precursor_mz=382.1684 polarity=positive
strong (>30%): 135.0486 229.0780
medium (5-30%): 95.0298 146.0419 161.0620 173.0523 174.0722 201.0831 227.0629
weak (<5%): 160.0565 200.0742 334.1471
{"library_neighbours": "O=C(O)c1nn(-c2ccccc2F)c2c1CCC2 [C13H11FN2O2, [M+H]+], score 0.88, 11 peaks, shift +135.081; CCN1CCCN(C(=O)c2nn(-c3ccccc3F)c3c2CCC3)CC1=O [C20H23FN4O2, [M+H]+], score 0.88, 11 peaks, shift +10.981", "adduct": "[M+H]+", "neutral_mass": "381.1601", "formula": "C20H20FN5O2", "fragments": "229.0780 C13H10FN2O+; 173.0523 C10H6FN2+; 95.0298 C6H4F+", "groups": "amide, benzene ring, pyrazole, aryl fluoride", "smiles": "O=C(Nc1cc(C2CCCO2)n[nH]1)c1nn(-c2cccc(F)c2)c2c1CCC2", "instrument": "Bruker timsTOF Pro 2", "collision_energy": "60 eV", "ccs": "200.0"}
